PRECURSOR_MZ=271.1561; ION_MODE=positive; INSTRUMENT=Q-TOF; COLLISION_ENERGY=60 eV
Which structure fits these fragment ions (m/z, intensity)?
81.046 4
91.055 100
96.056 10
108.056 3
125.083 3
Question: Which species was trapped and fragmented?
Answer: [M+H]+
Question: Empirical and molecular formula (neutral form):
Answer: C15H18N4O
Question: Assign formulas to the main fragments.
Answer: 96.056 C4H6N3+, 91.055 C7H7+, 81.046 C4H5N2+
Question: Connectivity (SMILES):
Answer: C(NC(=O)C(CC)c1ccccc1)c1nccc(N)n1
Question: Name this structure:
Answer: N-[(4-aminopyrimidin-2-yl)methyl]-2-phenylbutanamide
